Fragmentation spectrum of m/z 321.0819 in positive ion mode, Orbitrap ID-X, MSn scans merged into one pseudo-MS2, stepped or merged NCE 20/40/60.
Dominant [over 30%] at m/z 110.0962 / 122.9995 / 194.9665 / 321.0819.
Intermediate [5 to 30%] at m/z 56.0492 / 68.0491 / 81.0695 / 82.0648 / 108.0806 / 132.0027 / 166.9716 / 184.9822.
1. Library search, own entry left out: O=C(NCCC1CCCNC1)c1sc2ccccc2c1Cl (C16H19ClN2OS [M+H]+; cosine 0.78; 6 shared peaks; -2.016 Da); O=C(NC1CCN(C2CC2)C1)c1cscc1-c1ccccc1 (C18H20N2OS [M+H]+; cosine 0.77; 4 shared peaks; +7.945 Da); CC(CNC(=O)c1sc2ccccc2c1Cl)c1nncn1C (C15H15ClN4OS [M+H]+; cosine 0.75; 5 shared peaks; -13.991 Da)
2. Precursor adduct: [M+H]+
3. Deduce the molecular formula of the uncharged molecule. C16H17ClN2OS
4. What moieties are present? amide; tertiary amine; benzene ring; piperidine; thiophene; aryl chloride
5. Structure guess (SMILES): O=C(NC1CN2CCC1CC2)c1cc2cccc(Cl)c2s1
6. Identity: Encenicline
